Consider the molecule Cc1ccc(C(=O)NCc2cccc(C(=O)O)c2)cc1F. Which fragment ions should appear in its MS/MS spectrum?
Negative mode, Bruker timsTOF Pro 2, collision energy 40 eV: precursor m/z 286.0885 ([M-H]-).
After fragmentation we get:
strong (>30%): 152.0519 [C8H7FNO-] 109.0461 [C7H6F-]
medium (5-30%): 151.0441 [C8H6FNO-]
weak (<5%): 242.0987 [C15H13FNO-]
Ion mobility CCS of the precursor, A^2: 179.0
